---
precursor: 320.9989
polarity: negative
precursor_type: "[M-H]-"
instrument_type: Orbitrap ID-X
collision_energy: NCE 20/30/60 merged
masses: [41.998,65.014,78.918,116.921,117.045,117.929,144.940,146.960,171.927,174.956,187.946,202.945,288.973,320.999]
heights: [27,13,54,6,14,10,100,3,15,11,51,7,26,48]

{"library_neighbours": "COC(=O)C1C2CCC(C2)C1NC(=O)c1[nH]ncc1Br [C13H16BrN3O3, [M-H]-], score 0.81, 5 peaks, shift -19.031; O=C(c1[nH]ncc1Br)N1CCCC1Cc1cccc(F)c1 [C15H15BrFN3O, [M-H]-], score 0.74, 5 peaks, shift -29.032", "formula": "C12H11BrN4O2", "smiles": "COc1ccccc1C=NNC(=O)c1[nH]ncc1Br", "name": "4-bromo-N'-(2-methoxybenzylidene)-1H-pyrazole-5-carbohydrazide"}
